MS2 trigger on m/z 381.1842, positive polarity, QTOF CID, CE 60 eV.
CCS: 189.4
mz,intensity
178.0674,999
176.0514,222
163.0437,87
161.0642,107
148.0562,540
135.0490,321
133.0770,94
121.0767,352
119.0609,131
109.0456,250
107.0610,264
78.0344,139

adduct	[M+H]+
diagnostic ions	109.0456 = fluorobenzyl
formula	C20H21FN6O
groups	amide, aniline nitrogen, benzene ring, pyridine, aryl fluoride
smiles	O=C(c1cn(-c2ccc(F)cc2C)nn1)N1CCCN(c2ccccn2)CC1
name	1-[1-(4-fluoro-2-methylphenyl)-1H-1,2,3-triazole-4-carbonyl]-4-(pyridin-2-yl)-1,4-diazepane
